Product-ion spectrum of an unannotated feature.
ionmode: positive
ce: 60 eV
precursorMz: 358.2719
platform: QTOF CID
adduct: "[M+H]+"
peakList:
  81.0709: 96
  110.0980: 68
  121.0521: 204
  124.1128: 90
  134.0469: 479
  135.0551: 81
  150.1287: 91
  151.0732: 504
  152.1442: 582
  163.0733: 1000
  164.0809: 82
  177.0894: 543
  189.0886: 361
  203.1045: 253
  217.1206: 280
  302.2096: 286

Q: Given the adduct [M+H]+, what is the neutral mass? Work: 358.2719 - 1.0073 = 357.2646 Da.
Candidate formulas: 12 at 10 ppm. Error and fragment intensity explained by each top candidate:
C21H34F3N +0.8 ppm, 85%
C19H31N7 +1.5 ppm, 100%
C18H36ClN5 -3.6 ppm, 46%
C18H35N3O4 +5.2 ppm, 93%
Fragment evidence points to C19H31N7; deviation +1.5 ppm, 8 rings plus double bonds.
Subformula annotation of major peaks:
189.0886 C8H9N6+, loss of C11H23N
177.0894 C7H9N6+, loss of C12H23N
163.0733 C6H7N6+, loss of C13H25N
152.1442 C10H18N+, loss of C9H14N6
134.0469 C5H4N5+, loss of C14H28N2
Candidate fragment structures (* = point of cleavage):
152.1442 *CCCC(C*)C1CCCNC1
134.0469 *c1nc(N)c2cnn(*)c2n1
The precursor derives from 6-{[3,3'-bipiperidin]-1-yl}-1-tert-butyl-1H-pyrazolo[3,4-d]pyrimidin-4-amine (C19H31N7), SMILES CC(C)(C)n1ncc2c(N)nc(N3CCCC(C4CCCNC4)C3)nc21.
